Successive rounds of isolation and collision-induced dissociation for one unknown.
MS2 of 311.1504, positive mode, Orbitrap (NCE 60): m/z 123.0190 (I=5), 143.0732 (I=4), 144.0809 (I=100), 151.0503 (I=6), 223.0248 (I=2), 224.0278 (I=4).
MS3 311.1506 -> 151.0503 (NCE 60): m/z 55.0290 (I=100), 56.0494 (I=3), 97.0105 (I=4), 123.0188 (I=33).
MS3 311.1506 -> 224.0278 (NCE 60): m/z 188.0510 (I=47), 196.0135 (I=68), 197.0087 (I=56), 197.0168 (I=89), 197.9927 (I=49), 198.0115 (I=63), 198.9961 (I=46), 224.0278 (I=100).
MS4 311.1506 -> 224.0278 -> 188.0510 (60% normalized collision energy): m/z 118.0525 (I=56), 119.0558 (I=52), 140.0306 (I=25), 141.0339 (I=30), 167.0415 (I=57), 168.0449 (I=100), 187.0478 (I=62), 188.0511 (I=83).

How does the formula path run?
C17H19N4O2+ -(C10H12N2)-> C7H7N2O2+
1. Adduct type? [M+H]+
2. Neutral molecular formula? C17H18N4O2
3. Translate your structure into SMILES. c1c(C)[nH]c2ccc(CNC(=O)c3cnn4c3OCCC4)cc12
